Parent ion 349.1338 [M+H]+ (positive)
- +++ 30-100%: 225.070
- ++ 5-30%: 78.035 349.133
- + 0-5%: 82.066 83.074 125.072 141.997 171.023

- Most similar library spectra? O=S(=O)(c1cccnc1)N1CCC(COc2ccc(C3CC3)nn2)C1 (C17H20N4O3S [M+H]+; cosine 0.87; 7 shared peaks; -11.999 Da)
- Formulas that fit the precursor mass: C16H20N4O3S (+2.6 ppm), C17H13FN8 (+5.2 ppm), C11H24ClF2N4O2P (-8.1 ppm), C14H19F3N4OS (+9.6 ppm); 87 CHNOPSFCl formulas within 10 ppm
- Which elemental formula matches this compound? C16H20N4O3S
- Top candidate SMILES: O=S(=O)(c1cccnc1)N1CCCCC1c1nnc(C2CCC2)o1
- Instrument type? Bruker timsTOF Pro 2
- Collision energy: 20/40/60 eV combined
- CCS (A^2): 182.7
